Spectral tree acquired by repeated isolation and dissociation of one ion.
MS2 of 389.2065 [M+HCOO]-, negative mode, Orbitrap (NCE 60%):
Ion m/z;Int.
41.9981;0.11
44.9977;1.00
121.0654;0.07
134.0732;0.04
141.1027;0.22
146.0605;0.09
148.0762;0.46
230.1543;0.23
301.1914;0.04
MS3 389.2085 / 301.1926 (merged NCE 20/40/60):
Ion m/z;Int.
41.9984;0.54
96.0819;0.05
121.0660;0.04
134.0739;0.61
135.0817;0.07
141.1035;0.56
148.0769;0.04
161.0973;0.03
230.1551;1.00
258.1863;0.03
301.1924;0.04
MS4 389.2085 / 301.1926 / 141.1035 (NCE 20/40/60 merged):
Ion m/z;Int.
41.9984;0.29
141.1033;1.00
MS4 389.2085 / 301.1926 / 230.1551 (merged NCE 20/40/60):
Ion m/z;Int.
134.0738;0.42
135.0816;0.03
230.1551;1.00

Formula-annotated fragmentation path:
C21H29N2O5-, minus C3H4O3 gives C18H25N2O2-, minus C11H12O gives C7H13N2O-
C21H29N2O5-, minus C3H4O3 gives C18H25N2O2-, minus C3H5NO gives C15H20NO-
formula: C20H28N2O3
smiles: CCc1cccc2c1OCCC2NC(=O)C1(NC(C)=O)CCCCC1
